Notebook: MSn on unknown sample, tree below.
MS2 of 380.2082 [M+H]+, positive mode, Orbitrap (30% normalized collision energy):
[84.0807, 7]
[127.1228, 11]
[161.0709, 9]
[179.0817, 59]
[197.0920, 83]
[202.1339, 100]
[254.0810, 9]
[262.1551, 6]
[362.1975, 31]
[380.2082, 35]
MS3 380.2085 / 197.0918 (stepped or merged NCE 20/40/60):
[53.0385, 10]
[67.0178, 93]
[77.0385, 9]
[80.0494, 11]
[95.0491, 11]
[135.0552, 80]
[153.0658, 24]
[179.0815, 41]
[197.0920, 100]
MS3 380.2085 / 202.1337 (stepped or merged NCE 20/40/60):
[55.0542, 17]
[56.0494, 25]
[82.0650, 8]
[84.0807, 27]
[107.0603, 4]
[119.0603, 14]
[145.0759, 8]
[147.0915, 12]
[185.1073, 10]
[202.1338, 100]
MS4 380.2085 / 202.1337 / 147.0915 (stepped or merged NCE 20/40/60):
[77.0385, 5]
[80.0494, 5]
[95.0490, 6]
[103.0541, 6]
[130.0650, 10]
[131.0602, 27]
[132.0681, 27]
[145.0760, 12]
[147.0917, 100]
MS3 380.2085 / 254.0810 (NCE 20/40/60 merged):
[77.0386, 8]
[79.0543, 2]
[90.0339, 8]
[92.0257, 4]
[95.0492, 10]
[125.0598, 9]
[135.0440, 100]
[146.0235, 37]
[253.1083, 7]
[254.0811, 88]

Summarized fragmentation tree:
C21H26N5O2+, minus C9H10N2O2 gives C12H16N3+, minus C3H5N gives C9H11N2+
{"formula": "C21H25N5O2", "smiles": "c1(C(=O)N2CCC(c3c[nH]c4ncccc34)CC2)n[nH]c2c1CC(C)OC2C"}
